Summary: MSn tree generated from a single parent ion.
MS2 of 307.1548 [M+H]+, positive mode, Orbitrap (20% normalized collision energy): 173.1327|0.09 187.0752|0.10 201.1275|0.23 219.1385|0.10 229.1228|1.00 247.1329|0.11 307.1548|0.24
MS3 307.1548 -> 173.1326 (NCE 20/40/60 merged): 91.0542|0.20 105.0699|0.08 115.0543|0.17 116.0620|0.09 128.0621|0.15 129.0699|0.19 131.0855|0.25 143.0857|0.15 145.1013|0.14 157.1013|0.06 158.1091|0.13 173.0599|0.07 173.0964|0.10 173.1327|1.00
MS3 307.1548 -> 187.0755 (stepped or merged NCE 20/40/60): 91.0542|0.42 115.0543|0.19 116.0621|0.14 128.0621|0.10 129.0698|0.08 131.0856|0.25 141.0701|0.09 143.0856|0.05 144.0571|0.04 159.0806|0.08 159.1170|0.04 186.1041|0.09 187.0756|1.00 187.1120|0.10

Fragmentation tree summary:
C17H23O5+ -(C4H6O5)-> C13H17+
C17H23O5+ -(C5H12O3)-> C12H11O2+
1. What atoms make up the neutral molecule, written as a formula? C17H22O5
2. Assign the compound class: Terpene lactones
3. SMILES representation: C=C1CCC(OC(C)=O)C2(C)CC3(O)OC(=O)C(C)=C3CC12
4. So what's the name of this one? (9a-hydroxy-3,8a-dimethyl-5-methylidene-2-oxo-4,4a,6,7,8,9-hexahydrobenzo[f][1]benzofuran-8-yl) acetate
5. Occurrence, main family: Apiaceae
